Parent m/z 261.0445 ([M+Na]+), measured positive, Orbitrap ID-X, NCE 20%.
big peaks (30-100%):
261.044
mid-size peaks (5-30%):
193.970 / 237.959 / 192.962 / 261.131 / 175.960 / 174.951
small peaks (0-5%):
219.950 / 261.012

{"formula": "C11H8F2N2O2"}
